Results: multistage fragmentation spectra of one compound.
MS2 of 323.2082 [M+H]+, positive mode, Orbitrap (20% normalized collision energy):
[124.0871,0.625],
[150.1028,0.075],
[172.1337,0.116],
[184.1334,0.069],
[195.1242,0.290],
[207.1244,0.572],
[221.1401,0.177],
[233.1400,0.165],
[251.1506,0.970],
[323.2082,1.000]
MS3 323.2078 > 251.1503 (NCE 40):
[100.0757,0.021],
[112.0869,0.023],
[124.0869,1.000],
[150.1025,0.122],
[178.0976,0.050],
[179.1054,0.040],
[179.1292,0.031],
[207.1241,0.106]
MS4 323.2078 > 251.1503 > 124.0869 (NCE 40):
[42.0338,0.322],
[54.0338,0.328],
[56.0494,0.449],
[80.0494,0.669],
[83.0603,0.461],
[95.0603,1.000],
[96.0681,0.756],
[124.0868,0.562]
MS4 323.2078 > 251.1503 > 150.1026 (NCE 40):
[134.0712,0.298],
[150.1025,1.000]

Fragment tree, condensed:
C16H27N4O3+ -(C4H8O)-> C12H19N4O2+ -(C6H9NO2)-> C6H10N3+
C16H27N4O3+ -(C4H8O)-> C12H19N4O2+ -(C4H7NO2)-> C8H12N3+
{"formula": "C16H26N4O3", "smiles": "n1(C)nc(C)cc1N1CCC(N2CC(CO)OC(C)(C)C2)C1=O"}
